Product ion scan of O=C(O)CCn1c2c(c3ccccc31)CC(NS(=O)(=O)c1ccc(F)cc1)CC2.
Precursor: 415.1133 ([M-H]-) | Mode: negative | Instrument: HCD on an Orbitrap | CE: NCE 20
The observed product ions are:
> 174.0028 | 10 "C6H5FNO2S-"
> 269.0805 | 3
> 325.0155 | 25
> 343.0907 | 60
> 415.1120 | 100 "C21H20FN2O4S-"
